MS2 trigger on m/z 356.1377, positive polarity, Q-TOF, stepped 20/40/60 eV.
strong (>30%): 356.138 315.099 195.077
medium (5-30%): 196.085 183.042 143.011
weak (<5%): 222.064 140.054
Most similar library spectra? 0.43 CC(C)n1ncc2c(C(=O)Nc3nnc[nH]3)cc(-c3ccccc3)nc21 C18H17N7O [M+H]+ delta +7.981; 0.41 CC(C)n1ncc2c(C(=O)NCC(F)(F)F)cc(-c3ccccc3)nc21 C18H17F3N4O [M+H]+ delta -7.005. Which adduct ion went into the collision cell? [M+Na]+. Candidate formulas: C20H19N3O2 (+2.3 ppm), C10H26ClFN5O2P (-3.6 ppm), C9H21F2N5O6 (+7.5 ppm), C12H26F2NO5P (-9.6 ppm); 48 CHNOPSFCl formulas within 10 ppm. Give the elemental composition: C20H19N3O2. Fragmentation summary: 315.099 C17H14N3NaO2+, 222.064 C11H9N3NaO+, 196.085 C10H11N3Na+, 183.042 C10H8NaO2+, 143.011 C7H4NaO2+. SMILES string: C=CCOc1ccccc1C(=O)Nc1nn(-c2ccccc2)cc1C.
